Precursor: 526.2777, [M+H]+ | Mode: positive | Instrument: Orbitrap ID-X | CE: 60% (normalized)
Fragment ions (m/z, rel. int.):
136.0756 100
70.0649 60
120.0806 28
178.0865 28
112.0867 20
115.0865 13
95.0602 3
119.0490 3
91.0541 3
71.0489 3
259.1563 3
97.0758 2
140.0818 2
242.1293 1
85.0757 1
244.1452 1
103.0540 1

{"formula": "C26H35N7O5", "smiles": "CC(=O)NC(Cc1ccc(O)cc1)C(=O)NC(CCCN=C(N)N)C(=O)NC(Cc1ccccc1)C(N)=O", "name": "DTP3"}
